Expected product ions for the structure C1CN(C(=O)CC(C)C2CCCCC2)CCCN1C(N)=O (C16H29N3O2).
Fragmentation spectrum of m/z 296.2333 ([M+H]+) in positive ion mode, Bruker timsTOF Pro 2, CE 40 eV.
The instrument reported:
67.0544=3% C5H7+,69.0704=3% C5H9+,79.0545=6% C6H7+,84.0805=3% C5H10N+,93.0702=10% C7H9+,99.0560=4% C4H7N2O+,99.0916=8% C5H11N2+,101.1077=100% C5H13N2+,107.0856=7% C8H11+,109.1016=15% C8H13+,127.0872=17% C6H11N2O+,135.1175=20% C10H15+
